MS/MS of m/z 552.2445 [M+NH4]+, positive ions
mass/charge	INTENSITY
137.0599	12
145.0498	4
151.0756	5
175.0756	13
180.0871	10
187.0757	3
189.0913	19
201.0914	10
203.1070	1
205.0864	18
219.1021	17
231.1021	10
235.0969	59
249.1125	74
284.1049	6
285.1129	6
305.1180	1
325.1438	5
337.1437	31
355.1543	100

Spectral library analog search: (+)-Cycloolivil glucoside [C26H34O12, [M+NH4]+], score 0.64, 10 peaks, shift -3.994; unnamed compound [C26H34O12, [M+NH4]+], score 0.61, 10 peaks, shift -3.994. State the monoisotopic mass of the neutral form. 534.2101. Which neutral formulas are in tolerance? C27H34O11 (+1.1 ppm), C24H35FO12 (-1.1 ppm), C19H38ClF2N6O3PS (-2.5 ppm), C36H32ClFO (-3.6 ppm), C25H37ClF2N2O4S (-4.5 ppm); 216 CHNOPSFCl formulas within 5 ppm. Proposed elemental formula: C27H34O11. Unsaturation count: 11. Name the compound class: Lignans, neolignans and related compounds > Lignan glycosides. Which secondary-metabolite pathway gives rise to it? Shikimates and Phenylpropanoids; Lignans; Furofuranoid lignans. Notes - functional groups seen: alcohol, methoxy, glycoside, benzene ring. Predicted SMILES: c1c(C2OCC3C(c4ccc(OC)c(OC)c4)OCC23)ccc(OC2OC(CO)C(O)C(O)C2O)c1OC. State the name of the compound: Phillyrin. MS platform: Orbitrap ID-X. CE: NCE 15%.
